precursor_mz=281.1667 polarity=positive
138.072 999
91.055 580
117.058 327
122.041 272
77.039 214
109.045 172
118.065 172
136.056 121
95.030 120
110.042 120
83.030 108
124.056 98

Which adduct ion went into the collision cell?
[M+H]+
Write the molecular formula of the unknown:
C15H21FN2O2
What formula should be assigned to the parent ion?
C15H22FN2O2+
Formula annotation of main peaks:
138.072 C8H9FN+, 136.056 C8H7FN+, 122.041 C7H5FN+, 118.065 C8H8N+, 117.058 C8H7N+, 110.042 C6H5FN+, 109.045 C7H6F+, 95.030 C6H4F+
Rings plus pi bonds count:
6
Can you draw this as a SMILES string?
O=C(O)CCCCN1CCN(c2ccccc2F)CC1
Structure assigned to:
5-[4-(2-fluorophenyl)piperazin-1-yl]pentanoic acid
MS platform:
Bruker timsTOF Pro 2
Energy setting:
60 eV
CCS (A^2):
165.5
